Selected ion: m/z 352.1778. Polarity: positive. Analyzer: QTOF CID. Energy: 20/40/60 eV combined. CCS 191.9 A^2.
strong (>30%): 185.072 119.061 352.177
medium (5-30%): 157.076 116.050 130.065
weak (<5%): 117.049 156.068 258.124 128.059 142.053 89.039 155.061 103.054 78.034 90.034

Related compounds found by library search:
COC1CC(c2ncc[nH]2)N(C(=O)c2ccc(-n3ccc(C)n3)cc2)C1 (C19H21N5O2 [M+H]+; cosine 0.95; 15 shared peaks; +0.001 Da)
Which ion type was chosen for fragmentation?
[M+H]+
Molecular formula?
C19H21N5O2
Annotated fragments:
258.124 C14H16N3O2+, 185.072 C11H9N2O+, 157.076 C10H9N2+, 156.068 C10H8N2+, 130.065 C9H8N+, 119.061 C7H7N2+, 116.050 C8H6N+
Proposed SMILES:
c1c[nH]c(C2CC(OC)CN2C(=O)c2ccc(-n3nccc3C)cc2)n1
Which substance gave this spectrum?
1-{4-[(4R)-2-(1H-imidazol-2-yl)-4-methoxypyrrolidine-1-carbonyl]phenyl}-5-methyl-1H-pyrazole
